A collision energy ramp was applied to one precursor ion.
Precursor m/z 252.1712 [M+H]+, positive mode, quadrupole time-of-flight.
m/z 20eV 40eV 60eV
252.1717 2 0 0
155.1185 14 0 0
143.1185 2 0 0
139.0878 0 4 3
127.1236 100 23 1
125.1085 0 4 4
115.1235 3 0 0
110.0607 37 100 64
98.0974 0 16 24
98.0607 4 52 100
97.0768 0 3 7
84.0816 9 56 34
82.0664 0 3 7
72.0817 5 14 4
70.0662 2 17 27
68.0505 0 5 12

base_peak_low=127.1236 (C7H15N2+); base_peak_high=98.0607 (C5H8NO+)
- Which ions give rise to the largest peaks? 155.1185 C8H15N2O+, 127.1236 C7H15N2+, 110.0607 C6H8NO+, 98.0974 C6H12N+, 98.0607 C5H8NO+, 84.0816 C5H10N+, 72.0817 C4H10N+, 70.0662 C4H8N+
- Top-ranked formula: C13H21N3O2
- Propose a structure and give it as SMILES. C1(=O)NCCCN(Cc2oc(C)nc2C)C1CC
